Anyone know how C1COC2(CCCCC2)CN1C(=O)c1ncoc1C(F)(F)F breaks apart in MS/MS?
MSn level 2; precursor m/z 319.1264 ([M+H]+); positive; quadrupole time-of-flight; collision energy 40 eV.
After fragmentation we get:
strong (>30%): 207.038 163.996 163.013 95.086
medium (5-30%): 93.071 67.055
weak (<5%): 225.049 208.022 187.031 114.000
Collision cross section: 161.8
